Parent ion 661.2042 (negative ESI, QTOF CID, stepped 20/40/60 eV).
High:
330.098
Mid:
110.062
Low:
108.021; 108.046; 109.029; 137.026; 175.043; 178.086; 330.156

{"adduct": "[2M-H]-", "formula": "C17H17NO6", "fragments": "330.098 C17H16NO6-, 110.062 C6H8NO-, 109.029 C6H5O2-", "smiles": "Cc1oc(CNC(=O)C2Oc3ccccc3OC2C)cc1C(=O)O"}
